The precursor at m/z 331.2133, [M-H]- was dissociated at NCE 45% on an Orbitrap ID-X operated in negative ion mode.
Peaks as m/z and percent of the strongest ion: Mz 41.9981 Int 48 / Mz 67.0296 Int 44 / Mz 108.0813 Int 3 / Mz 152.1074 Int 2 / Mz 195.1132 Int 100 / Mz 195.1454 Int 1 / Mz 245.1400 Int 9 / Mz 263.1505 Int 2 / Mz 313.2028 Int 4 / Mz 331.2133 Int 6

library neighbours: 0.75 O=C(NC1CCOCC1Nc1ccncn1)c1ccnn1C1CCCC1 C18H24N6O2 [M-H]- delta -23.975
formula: C18H28N4O2
fragments: 195.1132 C10H15N2O2-, 67.0296 C3H3N2-, 41.9981 CNO-
smiles: CC1(C)CCC(NC(=O)c2ccnn2C2CCCC2)(C(N)=O)CC1
